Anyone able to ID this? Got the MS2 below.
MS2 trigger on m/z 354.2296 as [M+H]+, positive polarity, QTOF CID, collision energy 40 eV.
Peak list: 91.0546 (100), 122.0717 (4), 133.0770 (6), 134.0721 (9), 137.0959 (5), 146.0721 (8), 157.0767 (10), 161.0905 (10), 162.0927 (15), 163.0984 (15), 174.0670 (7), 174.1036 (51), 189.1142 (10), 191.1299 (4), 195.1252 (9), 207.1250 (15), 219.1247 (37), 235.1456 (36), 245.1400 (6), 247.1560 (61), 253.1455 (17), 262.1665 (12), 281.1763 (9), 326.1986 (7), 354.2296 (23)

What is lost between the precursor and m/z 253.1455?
C5H11NO
Which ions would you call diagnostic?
91.0546 = benzyl/tropylium
Molecular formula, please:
C20H27N5O
What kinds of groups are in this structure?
amide, secondary amine, aniline nitrogen, benzene ring, pyrrolidine, pyrimidine
What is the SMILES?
C(NC1CCN(c2nc(C(=O)N(C)C)nc(C)c2C)C1)c1ccccc1
